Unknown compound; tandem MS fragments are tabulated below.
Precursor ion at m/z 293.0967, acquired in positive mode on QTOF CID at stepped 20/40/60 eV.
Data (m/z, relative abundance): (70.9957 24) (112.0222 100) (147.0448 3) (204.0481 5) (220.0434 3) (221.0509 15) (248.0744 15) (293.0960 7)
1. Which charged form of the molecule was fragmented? [M+H]+
2. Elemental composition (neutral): C14H16N2O3S
3. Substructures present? amide; benzene ring; thiazole
4. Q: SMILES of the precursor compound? Cc1nc(COc2ccc(OC(C)C(N)=O)cc2)cs1
5. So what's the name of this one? 2-{4-[(2-methyl-1,3-thiazol-4-yl)methoxy]phenoxy}propanamide
